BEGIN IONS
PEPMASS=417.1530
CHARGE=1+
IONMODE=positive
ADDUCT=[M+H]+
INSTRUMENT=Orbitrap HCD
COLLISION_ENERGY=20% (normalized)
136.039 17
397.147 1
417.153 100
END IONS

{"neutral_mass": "416.1460", "candidate_formulas": "C19H16N10O2 (-0.1 ppm), C21H19F3N4O2 (-0.7 ppm), C15H29O11P (+2.3 ppm), C18H29ClN4OS2 (-3.4 ppm); 86 CHNOPSFCl formulas within 5 ppm", "formula": "C21H19F3N4O2", "precursor_ion": "C21H20F3N4O2+", "name": "2-METHOXY-5-{2-[4-(TRIFLUOROMETHYL)PHENYL]-4H,5H,6H,7H,8H-PYRAZOLO[1,5-A][1,4]DIAZEPINE-5-CARBONYL}PYRIDINE", "smiles": "COc1ccc(C(=O)N2CCCn3nc(-c4ccc(C(F)(F)F)cc4)cc3C2)cn1"}
